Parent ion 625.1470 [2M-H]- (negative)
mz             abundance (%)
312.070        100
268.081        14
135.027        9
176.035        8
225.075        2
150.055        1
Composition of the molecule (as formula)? C17H15NO3S. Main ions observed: 312.070 C17H14NO3S-, 268.081 C16H14NOS-, 176.035 C9H6NO3-, 135.027 C8H7S-. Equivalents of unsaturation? 11. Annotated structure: C1Sc2ccccc2C1C(=O)NCc1cccc(C(=O)O)c1. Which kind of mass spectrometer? Bruker timsTOF Pro 2. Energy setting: 40 eV. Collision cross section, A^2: 242.4.
